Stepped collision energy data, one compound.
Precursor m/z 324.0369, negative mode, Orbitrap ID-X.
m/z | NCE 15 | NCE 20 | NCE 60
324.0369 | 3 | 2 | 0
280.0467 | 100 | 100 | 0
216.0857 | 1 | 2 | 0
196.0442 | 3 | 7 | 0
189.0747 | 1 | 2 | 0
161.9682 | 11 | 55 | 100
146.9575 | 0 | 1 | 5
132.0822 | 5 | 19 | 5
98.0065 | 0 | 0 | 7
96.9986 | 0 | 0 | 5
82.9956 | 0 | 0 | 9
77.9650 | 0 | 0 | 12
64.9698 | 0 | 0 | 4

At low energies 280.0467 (C13H14NO2S2-) dominates the spectrum; 161.9682 (C4H4NO2S2-) does so at high energies.
{"adduct": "[M-H]-", "fragments": "280.0467 C13H14NO2S2-, 161.9682 C4H4NO2S2-, 132.0822 C9H10N-, 77.9650 NO2S-", "formula": "C14H15NO4S2", "smiles": "O=C(O)Cc1ccc(CCNS(=O)(=O)c2ccsc2)cc1"}
